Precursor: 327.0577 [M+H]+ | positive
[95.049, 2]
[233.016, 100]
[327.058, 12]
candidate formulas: C12H14N4O3S2 (-0.9 ppm), C7H17F2N2O6PS (-2.7 ppm), C11H18O7S2 (+3.2 ppm), C12H17ClF2N2S2 (+4.4 ppm); 52 CHNOPSFCl formulas within 5 ppm
formula: C12H14N4O3S2
smiles: Cc1ccc(CNS(=O)(=O)c2c(C)nc3sc(C)nn23)o1
name: 2,6-DIMETHYL-N-[(5-METHYLFURAN-2-YL)METHYL]IMIDAZO[2,1-B][1,3,4]THIADIAZOLE-5-SULFONAMIDE
instrument: Orbitrap ID-X
collision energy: NCE 20%
